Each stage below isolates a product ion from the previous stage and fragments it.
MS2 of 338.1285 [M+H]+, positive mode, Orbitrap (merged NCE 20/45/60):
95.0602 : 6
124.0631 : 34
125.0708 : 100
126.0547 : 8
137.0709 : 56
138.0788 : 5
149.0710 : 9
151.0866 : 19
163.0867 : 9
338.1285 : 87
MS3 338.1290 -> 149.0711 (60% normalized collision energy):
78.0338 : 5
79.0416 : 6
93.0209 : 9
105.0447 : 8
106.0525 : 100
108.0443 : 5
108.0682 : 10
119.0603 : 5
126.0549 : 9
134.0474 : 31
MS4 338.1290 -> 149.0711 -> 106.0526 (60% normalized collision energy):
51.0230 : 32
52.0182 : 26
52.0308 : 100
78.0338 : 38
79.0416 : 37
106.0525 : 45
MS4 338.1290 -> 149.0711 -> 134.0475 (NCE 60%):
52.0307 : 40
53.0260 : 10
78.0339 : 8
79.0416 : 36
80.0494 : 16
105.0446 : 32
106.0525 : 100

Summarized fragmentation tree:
C14H20N5O3S+ -(C6H11N3O2S)-> C8H9N2O+ -(C2H3O)-> C6H6N2+
C14H20N5O3S+ -(C6H11N3O2S)-> C8H9N2O+ -(CH3)-> C7H6N2O+
Q: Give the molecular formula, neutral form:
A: C14H19N5O3S
Q: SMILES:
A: COc1ccnc(N2CCN(S(=O)(=O)c3cn[nH]c3C)CC2)c1
